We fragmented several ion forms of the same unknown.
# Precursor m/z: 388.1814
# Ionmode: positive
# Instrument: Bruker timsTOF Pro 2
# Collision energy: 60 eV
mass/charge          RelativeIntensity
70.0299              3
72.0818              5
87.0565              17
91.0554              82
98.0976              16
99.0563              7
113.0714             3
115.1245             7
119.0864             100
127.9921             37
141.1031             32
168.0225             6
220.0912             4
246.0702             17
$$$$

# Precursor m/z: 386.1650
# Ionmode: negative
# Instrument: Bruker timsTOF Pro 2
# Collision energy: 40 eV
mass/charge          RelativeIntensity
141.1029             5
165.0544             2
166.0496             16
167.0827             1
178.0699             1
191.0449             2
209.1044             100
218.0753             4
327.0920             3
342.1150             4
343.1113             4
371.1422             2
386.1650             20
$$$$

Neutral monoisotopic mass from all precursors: 387.1741 from 388.1814 as [M+H]+; 387.1723 from 386.1650 as [M-H]-.
Give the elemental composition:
C19H25N5O2S
Note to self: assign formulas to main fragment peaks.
from the [M+H]+ precursor, 246.0702 C12H12N3OS+; 141.1031 C7H13N2O+; 127.9921 C3H2N3OS+; 119.0864 C9H11+; 87.0565 C3H7N2O+
Please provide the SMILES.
CC(C)C1C(=O)NCCN1C(=O)Nc1nnc(C(C)(C)c2ccccc2)s1
